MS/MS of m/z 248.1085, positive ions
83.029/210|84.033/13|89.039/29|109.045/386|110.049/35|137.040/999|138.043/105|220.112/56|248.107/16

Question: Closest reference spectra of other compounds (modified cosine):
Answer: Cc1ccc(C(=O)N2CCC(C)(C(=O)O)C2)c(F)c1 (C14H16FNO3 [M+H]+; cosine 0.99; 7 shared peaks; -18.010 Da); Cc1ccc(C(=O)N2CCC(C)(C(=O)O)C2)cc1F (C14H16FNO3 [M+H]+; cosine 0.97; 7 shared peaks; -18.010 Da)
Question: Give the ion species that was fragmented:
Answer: [M+H-NH3]+
Question: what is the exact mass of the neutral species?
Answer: 264.1274
Question: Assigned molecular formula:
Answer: C14H17FN2O2
Question: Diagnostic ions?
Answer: 109.045 = fluorobenzyl
Question: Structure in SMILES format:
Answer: Cc1ccc(F)c(C(=O)N2CCCC(C(N)=O)C2)c1
Question: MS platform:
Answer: Bruker timsTOF Pro 2
Question: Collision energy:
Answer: 20/40/60 eV combined
Question: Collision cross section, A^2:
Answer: 149.6
